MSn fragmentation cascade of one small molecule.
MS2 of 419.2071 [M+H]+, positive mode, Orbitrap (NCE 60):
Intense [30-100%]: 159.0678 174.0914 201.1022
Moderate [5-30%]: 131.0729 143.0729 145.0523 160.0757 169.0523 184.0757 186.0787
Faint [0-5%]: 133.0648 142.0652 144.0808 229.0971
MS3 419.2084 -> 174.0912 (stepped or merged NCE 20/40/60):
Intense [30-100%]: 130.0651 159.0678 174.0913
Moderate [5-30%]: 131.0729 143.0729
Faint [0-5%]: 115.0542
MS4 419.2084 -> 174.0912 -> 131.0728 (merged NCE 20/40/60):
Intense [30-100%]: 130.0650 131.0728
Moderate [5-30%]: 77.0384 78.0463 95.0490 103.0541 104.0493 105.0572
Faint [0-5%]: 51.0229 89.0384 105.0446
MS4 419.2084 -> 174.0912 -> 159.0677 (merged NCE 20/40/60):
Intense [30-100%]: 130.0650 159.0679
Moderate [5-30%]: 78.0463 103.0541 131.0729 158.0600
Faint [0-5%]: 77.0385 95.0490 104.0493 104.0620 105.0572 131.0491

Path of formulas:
C24H27N4O3+ -(C13H15N3O2)-> C11H12NO+ -(C2H3O)-> C9H9N+
C24H27N4O3+ -(C13H15N3O2)-> C11H12NO+ -(CH3)-> C10H9NO+
Formula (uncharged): C24H26N4O3. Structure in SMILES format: COc1ccc(-c2n[nH]c(C)c2CC(=O)NCCc2c[nH]c3ccc(OC)cc23)cc1.
